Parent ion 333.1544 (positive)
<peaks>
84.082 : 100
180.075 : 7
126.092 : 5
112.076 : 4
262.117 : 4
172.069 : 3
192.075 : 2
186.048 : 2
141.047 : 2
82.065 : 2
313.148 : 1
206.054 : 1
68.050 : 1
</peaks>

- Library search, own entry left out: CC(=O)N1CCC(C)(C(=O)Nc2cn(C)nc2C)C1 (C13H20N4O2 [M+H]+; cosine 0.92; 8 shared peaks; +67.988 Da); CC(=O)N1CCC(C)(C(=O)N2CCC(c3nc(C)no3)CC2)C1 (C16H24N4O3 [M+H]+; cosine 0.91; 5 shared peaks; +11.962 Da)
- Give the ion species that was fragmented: [M+H]+
- Formula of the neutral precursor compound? C14H19F3N4O2
- The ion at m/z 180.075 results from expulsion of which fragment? C8H11NO2
- Structure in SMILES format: C1N(C(C)=O)CCC1(C)C(=O)Nc1c(C)c(C(F)(F)F)nn1C
- Which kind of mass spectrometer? Bruker timsTOF Pro 2
- Collision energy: 40 eV
